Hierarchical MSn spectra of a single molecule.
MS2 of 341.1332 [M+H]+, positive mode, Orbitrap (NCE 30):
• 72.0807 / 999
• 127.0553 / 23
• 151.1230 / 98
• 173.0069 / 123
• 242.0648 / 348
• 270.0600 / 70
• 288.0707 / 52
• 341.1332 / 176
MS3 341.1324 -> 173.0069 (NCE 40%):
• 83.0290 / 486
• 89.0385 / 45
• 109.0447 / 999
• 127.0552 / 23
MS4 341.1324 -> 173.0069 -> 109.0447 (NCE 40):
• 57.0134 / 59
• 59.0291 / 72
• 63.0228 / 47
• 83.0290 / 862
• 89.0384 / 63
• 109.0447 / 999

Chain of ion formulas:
C16H22FN2O3S+ -(C9H16N2O)-> C7H6FO2S+ -(O2S)-> C7H6F+
formula	C16H21FN2O3S
smiles	Cc1cc(F)cc(S(=O)(=O)N2CCC(C(=O)N3CCCC3)C2)c1
